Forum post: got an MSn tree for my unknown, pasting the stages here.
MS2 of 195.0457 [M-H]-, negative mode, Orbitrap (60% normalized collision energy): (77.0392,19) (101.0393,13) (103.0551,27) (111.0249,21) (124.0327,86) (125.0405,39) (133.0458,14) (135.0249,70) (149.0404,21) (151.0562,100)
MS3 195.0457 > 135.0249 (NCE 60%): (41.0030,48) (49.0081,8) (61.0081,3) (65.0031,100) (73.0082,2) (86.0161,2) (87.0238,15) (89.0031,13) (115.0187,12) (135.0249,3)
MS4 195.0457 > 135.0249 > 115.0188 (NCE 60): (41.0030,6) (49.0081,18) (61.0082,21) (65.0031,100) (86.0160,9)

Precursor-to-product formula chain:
C10H8FO3- -(C2H4O2)-> C8H4FO- -(FH)-> C8H3O-
- Which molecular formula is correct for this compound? C10H9FO3
- Write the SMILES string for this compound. C(=O)(O)C1CCc2cc(F)ccc2O1
